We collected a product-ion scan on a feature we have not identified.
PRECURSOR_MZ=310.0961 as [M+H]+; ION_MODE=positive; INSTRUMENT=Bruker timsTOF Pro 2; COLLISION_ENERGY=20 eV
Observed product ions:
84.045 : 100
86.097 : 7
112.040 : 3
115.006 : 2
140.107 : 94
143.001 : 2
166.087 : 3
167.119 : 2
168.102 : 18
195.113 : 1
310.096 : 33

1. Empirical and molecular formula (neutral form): C14H16ClN3O3
2. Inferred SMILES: CC(C)CN1CC(c2nc(-c3ccc(Cl)o3)no2)CC1=O
